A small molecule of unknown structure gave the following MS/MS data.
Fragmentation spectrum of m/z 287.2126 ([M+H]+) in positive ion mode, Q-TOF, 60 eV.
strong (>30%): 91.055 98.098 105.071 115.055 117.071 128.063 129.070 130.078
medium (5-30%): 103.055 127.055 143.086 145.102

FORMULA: C18H26N2O
RDBE: 7
SMILES: CC(=O)NC1CCN(CC2CCc3ccccc3C2)CC1
